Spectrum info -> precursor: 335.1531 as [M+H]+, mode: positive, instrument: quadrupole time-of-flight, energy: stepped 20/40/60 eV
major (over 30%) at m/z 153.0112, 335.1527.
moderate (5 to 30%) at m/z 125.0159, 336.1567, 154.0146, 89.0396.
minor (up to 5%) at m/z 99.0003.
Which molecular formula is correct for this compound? C18H23ClN2O2
Which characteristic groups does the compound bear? amide, benzene ring, pyrrolidine, aryl chloride
Write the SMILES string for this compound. CC(=O)N1CCC2CN(C(=O)c3ccc(C)cc3Cl)CC2CC1
